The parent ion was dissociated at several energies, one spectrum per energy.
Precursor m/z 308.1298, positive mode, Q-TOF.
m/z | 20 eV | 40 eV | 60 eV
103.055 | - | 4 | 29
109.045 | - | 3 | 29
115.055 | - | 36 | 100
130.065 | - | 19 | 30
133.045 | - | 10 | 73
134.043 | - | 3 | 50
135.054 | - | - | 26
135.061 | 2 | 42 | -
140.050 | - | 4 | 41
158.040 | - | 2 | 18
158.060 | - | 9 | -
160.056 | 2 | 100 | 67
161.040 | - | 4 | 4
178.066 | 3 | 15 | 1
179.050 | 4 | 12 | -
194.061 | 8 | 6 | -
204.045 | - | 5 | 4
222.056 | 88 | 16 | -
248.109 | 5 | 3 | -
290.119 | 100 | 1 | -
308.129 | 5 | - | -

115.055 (C9H7+) becomes the base peak at high energy, while 290.119 (C16H17FNO3+) holds that role at low energy.
{"adduct": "[M+H]+", "fragments": "290.119 C16H17FNO3+; 222.056 C11H9FNO3+; 179.050 C10H8FO2+; 178.066 C10H9FNO+; 160.056 C10H7FN+; 158.040 C10H5FN+; 140.050 C10H6N+; 135.061 C9H8F+", "formula": "C16H18FNO4", "smiles": "O=C(O)c1cc2c(cc1F)CCN(C(=O)CC1(O)CCC1)C2", "name": "6-fluoro-2-[2-(1-hydroxycyclobutyl)acetyl]-1,2,3,4-tetrahydroisoquinoline-7-carboxylic acid"}
